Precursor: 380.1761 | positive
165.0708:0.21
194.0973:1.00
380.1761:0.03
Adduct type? [M+H]+. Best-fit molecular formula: C22H22FN3O2. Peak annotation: 194.0973 C11H13FNO+, 165.0708 C10H10FO+. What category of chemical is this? Carbonyl compounds. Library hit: droperidol. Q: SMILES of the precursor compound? O=C(CCCN1CC=C(n2c(=O)[nH]c3ccccc32)CC1)c1ccc(F)cc1. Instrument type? Orbitrap ID-X. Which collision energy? NCE 20%.
